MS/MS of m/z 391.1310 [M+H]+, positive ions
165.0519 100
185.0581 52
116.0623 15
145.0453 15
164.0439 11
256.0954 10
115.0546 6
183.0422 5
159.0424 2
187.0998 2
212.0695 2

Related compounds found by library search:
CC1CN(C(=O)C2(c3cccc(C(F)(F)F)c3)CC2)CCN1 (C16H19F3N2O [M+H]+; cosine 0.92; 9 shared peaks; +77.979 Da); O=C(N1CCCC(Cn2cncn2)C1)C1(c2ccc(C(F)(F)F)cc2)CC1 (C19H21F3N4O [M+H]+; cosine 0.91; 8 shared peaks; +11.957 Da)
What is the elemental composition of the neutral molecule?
C17H21F3N2O3S
Annotate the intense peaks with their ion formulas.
256.0954 C13H13F3NO+; 185.0581 C10H8F3+; 183.0422 C10H6F3+; 145.0453 C10H6F+; 116.0623 C9H8+; 115.0546 C9H7+
What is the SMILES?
O=C(NCCN1CCS(=O)(=O)CC1)C1(c2ccc(C(F)(F)F)cc2)CC1
Instrument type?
Bruker timsTOF Pro 2
Collision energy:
60 eV
Collision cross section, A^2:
196.0
